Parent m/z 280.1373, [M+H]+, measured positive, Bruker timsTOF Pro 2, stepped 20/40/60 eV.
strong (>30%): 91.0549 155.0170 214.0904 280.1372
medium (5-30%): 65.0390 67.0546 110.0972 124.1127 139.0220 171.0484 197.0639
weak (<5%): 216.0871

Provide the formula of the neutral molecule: C15H21NO2S. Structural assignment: Cc1ccc(S(=O)(=O)CC(C)NC2CC=CC2)cc1.
